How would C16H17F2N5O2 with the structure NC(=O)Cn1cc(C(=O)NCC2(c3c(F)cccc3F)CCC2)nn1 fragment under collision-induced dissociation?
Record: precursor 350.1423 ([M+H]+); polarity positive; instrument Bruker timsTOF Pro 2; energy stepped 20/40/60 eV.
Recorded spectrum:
• 97.040 = 12
• 99.056 = 3
• 101.021 = 2
• 125.035 = 20
• 127.036 = 100
• 153.051 = 3
• 181.083 = 21
• 198.110 = 12
• 295.126 = 5
• 322.138 = 2
CCS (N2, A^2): 179.5
